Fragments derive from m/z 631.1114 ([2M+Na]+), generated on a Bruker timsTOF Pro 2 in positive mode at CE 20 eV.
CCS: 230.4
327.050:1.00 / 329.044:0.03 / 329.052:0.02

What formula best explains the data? C11H11F3N4OS.
